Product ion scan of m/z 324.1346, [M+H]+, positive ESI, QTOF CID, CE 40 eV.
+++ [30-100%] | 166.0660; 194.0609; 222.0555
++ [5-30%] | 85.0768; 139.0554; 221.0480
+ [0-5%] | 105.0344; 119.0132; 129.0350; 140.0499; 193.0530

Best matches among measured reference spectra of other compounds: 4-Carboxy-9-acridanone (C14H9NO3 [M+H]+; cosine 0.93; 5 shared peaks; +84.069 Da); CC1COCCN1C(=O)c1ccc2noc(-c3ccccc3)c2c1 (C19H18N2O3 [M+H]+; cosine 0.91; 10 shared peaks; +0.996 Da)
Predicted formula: C18H17N3O3
Interpreted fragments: 222.0555 C14H8NO2+; 221.0480 C14H7NO2+; 194.0609 C13H8NO+; 166.0660 C12H8N+; 85.0768 C4H9N2+
Predicted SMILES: NC(=O)CCCNC(=O)c1ccc2noc(-c3ccccc3)c2c1
